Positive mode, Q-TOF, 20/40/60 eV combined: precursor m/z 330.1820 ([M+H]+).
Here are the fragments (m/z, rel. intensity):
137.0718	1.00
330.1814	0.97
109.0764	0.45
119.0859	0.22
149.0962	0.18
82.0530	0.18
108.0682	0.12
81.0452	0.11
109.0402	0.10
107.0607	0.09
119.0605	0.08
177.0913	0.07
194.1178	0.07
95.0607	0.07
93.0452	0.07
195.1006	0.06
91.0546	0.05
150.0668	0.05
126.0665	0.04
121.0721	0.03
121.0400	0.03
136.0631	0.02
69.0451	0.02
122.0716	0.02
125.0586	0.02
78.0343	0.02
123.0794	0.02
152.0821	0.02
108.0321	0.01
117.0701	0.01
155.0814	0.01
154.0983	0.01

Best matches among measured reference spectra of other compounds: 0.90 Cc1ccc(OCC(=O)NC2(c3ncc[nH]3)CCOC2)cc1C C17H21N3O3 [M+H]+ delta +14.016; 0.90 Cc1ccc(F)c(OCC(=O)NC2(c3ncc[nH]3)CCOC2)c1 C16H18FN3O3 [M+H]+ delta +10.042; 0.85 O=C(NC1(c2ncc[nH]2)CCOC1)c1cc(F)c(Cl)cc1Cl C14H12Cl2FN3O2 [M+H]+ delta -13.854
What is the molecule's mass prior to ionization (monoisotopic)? 329.1739
Give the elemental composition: C18H23N3O3
Annotated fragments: 137.0718 C7H9N2O+, 119.0859 C9H11+, 109.0764 C6H9N2+
Unsaturation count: 9
What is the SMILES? Cc1cc(C)c(OCC(=O)NC2(c3ncc[nH]3)CCOC2)c(C)c1
